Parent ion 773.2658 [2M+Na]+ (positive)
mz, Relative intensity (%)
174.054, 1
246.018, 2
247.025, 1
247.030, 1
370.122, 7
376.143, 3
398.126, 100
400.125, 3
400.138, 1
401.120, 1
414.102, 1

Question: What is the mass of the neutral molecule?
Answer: 375.1365
Question: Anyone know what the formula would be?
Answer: C17H21N5O3S
Question: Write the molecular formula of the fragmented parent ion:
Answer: C34H42N10NaO6S2+
Question: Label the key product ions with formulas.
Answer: 398.126 C17H21N5NaO3S+
Question: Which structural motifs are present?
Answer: ester, amide, methoxy, thioether, benzene ring
Question: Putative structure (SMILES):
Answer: COC(=O)c1cccc(NC(=O)CSc2nnnn2C2CCCCC2)c1
Question: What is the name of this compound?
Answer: methyl 3-{2-[(1-cyclohexyl-1H-1,2,3,4-tetrazol-5-yl)sulfanyl]acetamido}benzoate
Question: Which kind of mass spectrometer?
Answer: Bruker timsTOF Pro 2
Question: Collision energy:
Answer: 40 eV
Question: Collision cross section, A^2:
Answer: 265.4
